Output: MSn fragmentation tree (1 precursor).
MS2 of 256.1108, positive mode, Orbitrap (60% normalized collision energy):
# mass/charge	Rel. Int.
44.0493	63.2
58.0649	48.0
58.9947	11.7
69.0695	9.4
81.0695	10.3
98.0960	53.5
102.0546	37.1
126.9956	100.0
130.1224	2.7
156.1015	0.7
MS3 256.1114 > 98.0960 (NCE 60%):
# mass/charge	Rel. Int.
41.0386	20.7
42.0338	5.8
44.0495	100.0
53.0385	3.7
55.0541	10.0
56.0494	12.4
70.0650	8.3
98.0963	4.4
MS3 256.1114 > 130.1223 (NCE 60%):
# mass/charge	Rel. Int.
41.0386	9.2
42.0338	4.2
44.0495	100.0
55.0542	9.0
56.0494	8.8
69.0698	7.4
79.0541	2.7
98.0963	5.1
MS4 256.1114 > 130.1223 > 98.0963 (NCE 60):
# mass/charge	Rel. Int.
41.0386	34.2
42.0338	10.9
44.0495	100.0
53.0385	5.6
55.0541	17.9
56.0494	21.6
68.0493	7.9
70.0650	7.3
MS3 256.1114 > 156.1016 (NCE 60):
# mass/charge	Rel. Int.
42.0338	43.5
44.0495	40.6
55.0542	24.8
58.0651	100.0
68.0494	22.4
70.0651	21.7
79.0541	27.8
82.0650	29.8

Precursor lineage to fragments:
C11H18N3O2S+ -(C5H6N2O2S)-> C6H12N+
C11H18N3O2S+ -(C4H2N2OS)-> C7H16NO+ -(CH4O)-> C6H12N+
C11H18N3O2S+ -(C3H4N2S)-> C8H14NO2+
ADDUCT	[M+H]+
FORMULA	C11H17N3O2S
SMILES	c1csc(NC(=O)N2CCCC(OC)CC2)n1
